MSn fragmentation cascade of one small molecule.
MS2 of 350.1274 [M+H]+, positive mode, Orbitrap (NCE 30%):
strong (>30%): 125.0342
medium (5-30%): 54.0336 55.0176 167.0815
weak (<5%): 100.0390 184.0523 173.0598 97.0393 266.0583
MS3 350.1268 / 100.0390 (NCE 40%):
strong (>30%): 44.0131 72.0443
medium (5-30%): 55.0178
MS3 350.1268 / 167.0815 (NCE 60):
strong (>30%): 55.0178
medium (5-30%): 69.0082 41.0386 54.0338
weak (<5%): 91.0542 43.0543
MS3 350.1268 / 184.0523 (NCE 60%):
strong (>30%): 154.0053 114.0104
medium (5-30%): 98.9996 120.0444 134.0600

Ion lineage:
C17H21ClN3O3+, minus C13H15ClN2O gives C4H6NO2+
C17H21ClN3O3+, minus C9H10ClNO gives C8H11N2O2+
C17H21ClN3O3+, minus C8H10N2O2 gives C9H11ClNO+
Formula	C17H20ClN3O3
Smiles	CC1CN(C(=O)CCc2nc(C(C)C)no2)c2cccc(Cl)c2O1
